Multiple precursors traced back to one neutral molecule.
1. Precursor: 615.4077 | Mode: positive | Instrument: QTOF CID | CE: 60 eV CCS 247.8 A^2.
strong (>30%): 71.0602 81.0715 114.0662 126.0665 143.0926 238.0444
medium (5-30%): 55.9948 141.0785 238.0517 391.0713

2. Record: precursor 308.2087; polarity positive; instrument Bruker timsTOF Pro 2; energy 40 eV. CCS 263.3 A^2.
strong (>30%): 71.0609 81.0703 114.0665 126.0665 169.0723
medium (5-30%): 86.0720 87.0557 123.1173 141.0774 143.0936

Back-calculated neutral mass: 307.2002 from 615.4077 as [2M+H]+; 307.2014 from 308.2087 as [M+H]+.
formula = C15H25N5O2
fragments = from the [M+H]+ precursor, 169.0723 C6H9N4O2+; 126.0665 C5H8N3O+; 114.0665 C4H8N3O+; 81.0703 C6H9+; 71.0609 C3H7N2+
smiles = CN(C)c1noc(CNC(=O)NC2CC2C2CCCCC2)n1
